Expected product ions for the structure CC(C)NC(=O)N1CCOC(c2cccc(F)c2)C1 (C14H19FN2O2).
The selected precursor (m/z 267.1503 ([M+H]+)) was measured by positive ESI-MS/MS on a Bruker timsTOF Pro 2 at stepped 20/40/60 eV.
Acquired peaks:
109.046=14, 136.057=7, 137.065=7, 138.072=7, 164.088=9, 182.099=100, 267.152=10
Ion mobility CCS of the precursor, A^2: 163.7
